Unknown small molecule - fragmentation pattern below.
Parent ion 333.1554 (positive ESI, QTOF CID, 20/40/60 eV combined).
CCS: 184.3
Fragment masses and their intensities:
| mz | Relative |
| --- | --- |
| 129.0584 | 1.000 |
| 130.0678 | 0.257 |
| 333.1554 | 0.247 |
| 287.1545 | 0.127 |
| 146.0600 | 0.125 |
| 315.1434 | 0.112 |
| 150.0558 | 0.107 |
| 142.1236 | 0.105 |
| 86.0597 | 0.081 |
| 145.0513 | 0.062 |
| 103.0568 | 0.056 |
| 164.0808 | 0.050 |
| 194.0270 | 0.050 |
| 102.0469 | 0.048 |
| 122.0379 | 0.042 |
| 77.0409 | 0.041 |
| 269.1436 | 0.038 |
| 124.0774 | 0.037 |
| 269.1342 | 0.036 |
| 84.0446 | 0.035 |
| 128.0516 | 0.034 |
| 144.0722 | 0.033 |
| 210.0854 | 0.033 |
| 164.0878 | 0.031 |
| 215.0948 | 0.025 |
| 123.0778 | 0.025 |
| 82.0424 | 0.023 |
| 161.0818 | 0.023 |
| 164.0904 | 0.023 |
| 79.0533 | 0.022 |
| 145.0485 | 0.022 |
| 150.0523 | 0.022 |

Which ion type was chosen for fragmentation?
[M+H]+
What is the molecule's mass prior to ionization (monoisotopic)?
332.1485
Give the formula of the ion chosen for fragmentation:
C16H21N4O4+
Fragment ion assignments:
287.1545 C15H19N4O2+, 269.1436 C15H17N4O+, 150.0558 C8H8NO2+, 145.0513 C7H5N4+, 124.0774 C7H10NO+, 122.0379 C7H6O2+
Assignment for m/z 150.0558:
C8H8NO2+
From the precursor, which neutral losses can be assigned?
CH2O2 (formic acid (or H2O + CO)) to 287.1545
Which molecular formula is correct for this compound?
C16H20N4O4
Double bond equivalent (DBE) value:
9
functional_groups:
carboxylic acid; amide; pyrazole
Elucidated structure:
CCCC(C(=O)O)n1ccc(NC(=O)c2noc3c2CCCC3)n1
